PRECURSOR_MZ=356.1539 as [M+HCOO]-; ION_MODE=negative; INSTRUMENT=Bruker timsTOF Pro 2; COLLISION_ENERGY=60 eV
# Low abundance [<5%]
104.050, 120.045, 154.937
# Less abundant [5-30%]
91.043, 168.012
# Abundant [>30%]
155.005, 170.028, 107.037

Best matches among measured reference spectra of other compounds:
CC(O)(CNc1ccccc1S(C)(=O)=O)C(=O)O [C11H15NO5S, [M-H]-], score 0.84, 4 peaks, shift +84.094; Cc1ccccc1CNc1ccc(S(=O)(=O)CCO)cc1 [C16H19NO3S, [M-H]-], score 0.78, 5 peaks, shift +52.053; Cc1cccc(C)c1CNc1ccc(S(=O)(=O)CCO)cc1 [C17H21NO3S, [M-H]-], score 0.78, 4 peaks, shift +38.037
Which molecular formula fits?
C16H25NO3S
Key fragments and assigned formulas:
170.028 C7H8NO2S-; 168.012 C7H6NO2S-; 155.005 C6H5NO2S-; 91.043 C6H5N-
Functional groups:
sulfone, alcohol, aniline nitrogen, benzene ring
Assigned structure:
CS(=O)(=O)c1ccc(NCCCC2CCCCC2O)cc1
